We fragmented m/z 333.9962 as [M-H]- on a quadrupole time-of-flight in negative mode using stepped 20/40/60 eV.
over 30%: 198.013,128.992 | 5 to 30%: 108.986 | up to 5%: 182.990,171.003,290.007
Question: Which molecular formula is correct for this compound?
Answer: C12H11ClFNO5S
Question: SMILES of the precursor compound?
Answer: O=C(O)C1CS(=O)(=O)CCN1C(=O)c1ccc(Cl)c(F)c1
Question: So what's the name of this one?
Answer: 4-(4-chloro-3-fluorobenzoyl)-1,1-dioxo-1lambda6-thiomorpholine-3-carboxylic acid
